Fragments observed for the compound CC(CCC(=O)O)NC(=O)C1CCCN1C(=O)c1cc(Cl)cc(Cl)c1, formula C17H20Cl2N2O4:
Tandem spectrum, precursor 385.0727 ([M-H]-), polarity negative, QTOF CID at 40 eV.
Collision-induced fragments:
- INTENSE [> 30 %]: 116.0720 [C5H10NO2-]; 139.0516 [C6H7N2O2-]; 144.9619 [C6H3Cl2-]; 167.0826 [C8H11N2O2-]; 206.0374 [C11H9ClNO-]; 242.0140 [C11H10Cl2NO-]
- MODERATE [5–30 %]: 96.0458 [C5H6NO-]; 98.0620 [C5H8NO-]; 178.0063 [C9H5ClNO-]; 187.9675 [C7H4Cl2NO-]; 213.9836 [C9H6Cl2NO-]; 244.0309 [C11H12Cl2NO-]; 267.9940 [C12H8Cl2NO2-]; 288.0208; 385.0710 [C17H19Cl2N2O4-]
- FAINT [≤ 5 %]: 140.1079 [C8H14NO-]
